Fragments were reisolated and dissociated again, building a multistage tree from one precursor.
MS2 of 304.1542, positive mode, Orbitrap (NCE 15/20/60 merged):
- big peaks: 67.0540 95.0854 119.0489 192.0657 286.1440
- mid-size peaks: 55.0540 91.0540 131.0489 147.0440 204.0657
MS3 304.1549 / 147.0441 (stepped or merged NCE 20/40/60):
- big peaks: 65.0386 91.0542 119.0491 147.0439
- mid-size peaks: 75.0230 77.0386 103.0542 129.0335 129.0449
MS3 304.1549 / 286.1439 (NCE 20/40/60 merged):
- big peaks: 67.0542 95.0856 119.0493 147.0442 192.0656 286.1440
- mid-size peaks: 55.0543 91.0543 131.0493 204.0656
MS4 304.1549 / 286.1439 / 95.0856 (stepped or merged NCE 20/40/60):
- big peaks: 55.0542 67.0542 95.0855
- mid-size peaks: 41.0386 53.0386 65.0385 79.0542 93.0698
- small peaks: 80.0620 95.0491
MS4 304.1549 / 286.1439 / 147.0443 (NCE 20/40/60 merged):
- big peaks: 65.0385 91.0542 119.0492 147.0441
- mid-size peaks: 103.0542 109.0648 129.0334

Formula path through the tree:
C17H22NO4+, minus C8H15NO2 gives C9H7O2+
C17H22NO4+, minus H2O gives C17H20NO3+, minus C10H9NO3 gives C7H11+
C17H22NO4+, minus H2O gives C17H20NO3+, minus C8H13NO gives C9H7O2+
1. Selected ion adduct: [M+H]+
2. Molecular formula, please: C17H21NO4
3. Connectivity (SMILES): O=C1OC(C(=O)NCC2(O)CCCCC2)Cc2ccccc21
